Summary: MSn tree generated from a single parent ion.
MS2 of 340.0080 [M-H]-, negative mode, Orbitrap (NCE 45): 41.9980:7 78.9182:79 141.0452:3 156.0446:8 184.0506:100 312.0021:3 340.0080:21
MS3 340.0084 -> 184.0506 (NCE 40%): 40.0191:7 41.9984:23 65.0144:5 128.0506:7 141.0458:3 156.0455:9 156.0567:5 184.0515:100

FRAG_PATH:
C16H11BrN3O- -(C6H5Br)-> C10H6N3O-
Question: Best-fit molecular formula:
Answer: C16H12BrN3O
Question: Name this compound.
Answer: 4-bromo-N-[4-(1H-pyrazol-3-yl)phenyl]benzamide
Question: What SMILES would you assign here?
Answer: O=C(Nc1ccc(-c2ccn[nH]2)cc1)c1ccc(Br)cc1
